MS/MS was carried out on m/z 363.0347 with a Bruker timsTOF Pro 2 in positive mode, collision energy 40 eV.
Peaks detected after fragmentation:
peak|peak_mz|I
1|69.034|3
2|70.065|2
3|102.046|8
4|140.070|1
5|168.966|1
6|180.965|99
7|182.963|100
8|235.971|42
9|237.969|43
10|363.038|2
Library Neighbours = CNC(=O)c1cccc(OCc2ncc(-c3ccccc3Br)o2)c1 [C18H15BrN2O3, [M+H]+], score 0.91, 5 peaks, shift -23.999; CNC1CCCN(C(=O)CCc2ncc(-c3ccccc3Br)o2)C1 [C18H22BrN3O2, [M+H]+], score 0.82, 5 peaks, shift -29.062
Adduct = [M+H]+
Formula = C16H15BrN2O3
Diagnostic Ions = 70.065 = pyrrolinium (proline/pyrrolidine immonium)
Smiles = CC1(C)CC(=O)N(Cc2ncc(-c3ccc(Br)cc3)o2)C1=O
